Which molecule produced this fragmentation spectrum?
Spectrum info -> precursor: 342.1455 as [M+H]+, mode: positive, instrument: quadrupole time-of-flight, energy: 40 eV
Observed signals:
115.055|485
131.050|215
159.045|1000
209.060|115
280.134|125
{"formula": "C18H19N3O4", "smiles": "COC1CC(c2nc(C)no2)N(C(=O)C2=Cc3ccccc3OC2)C1"}
